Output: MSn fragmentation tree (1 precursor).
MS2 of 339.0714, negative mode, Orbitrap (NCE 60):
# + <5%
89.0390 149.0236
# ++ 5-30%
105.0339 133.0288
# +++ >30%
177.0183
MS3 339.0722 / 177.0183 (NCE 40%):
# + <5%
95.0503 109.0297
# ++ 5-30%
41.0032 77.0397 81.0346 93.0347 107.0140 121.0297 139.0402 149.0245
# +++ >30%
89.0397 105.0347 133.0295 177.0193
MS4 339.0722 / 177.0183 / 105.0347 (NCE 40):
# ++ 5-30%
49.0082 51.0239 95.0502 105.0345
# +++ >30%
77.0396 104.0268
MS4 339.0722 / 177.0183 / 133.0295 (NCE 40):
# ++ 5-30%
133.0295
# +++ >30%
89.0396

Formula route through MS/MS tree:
C15H15O9-, minus C6H10O5 gives C9H5O4-, minus CO2 gives C8H5O2-
Which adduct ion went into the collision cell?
[M-H]-
Provide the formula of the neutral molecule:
C15H16O9
Assign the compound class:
Phenylpropanoids and polyketides / Coumarins and derivatives
Biosynthetic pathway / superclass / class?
Shikimates and Phenylpropanoids > Coumarins
Can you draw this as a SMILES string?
O=c1ccc2cc(O)c(OC3OC(CO)C(O)C(O)C3O)cc2o1
Chemical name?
Cichoriin
Natural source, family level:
Asteraceae
